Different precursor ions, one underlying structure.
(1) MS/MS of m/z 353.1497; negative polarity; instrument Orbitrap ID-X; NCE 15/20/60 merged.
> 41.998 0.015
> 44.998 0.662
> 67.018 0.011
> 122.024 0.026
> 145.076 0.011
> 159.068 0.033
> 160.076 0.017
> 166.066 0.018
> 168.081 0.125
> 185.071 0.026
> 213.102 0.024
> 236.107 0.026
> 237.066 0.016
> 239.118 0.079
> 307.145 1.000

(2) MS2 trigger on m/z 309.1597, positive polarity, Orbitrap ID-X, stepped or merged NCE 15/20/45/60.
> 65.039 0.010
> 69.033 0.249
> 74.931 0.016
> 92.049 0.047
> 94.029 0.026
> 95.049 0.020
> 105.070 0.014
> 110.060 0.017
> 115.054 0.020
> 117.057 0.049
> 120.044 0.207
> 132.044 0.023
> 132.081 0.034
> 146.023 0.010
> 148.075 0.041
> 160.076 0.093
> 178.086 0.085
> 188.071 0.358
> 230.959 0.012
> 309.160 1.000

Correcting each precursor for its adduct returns 308.1515 from 353.1497 as [M+HCOO]-, 308.1524 from 309.1597 as [M+H]+.
{"formula": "C19H20N2O2", "fragments": "from the [M+HCOO]- precursor, 307.145 C19H19N2O2-; 239.118 C15H15N2O-; 168.081 C12H10N-; 159.068 C10H9NO-", "smiles": "c1(C(=O)N(CC)c2ccccc2)cccc(NC(=O)C2CC2)c1"}
